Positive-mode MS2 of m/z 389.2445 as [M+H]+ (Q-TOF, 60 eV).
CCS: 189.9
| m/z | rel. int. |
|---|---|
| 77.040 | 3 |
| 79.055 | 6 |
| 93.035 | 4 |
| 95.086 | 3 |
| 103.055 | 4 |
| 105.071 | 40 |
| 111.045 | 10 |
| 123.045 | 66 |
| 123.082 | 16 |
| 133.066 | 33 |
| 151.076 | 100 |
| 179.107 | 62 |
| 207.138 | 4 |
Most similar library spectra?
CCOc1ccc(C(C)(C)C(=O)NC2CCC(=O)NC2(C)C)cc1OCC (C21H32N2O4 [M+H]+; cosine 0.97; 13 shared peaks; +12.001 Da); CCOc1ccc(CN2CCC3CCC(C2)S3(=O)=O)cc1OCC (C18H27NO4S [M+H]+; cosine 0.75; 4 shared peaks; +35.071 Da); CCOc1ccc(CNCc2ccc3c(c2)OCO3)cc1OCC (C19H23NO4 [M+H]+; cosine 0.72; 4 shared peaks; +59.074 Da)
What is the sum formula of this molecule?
C22H32N2O4
Annotate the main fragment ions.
179.107 C11H15O2+, 151.076 C9H11O2+, 133.066 C9H9O+, 123.082 C8H11O+, 105.071 C8H9+, 103.055 C8H7+, 93.035 C6H5O+, 79.055 C6H7+
Q: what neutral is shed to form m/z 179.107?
C11H18N2O2
Rings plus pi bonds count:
8
Best-matching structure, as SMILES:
CCOc1ccc(C(C)(C)C(=O)NC2CCC(=O)NC23CCC3)cc1OCC
